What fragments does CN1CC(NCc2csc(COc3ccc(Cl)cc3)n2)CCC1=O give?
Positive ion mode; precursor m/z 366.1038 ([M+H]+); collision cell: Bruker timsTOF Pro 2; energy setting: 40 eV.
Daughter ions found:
abundant (> 30 %): 113.0297 111.0139 238.0090 112.0214. less abundant (5–30 %): 208.0665 196.0663 195.0587 239.1089 126.0377 203.0402 210.0136 112.0766 110.0066 202.0314 151.0320 205.0291 207.0588 141.0105 179.0263.
